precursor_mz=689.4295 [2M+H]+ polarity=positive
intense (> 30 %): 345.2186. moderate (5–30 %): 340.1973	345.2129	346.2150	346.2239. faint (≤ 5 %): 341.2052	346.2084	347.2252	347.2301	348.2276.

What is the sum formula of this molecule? C20H28N2O3
MS2 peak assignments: 345.2186 C20H29N2O3+
MS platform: Bruker timsTOF Pro 2
Energy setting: 20 eV
Collision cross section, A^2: 266.8
